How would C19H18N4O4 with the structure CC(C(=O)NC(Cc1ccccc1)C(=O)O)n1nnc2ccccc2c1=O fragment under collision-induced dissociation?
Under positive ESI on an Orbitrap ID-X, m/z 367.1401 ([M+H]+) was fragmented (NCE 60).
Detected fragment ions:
# s (above 30% of base peak)
146.096 [C10H12N+]; 146.059 [C9H8NO+]; 129.069; 121.028; 120.080 [C8H10N+]
# m (5-30%)
205.064; 144.080 [C10H10N+]; 131.072 [C9H9N+]; 128.061; 128.049 [C9H6N+]; 119.085; 118.065 [C8H8N+]; 117.057 [C8H7N+]; 105.069 [C8H9+]; 105.033; 104.049; 103.054 [C8H7+]; 95.049; 91.054 [C7H7+]; 44.049 [C2H6N+]
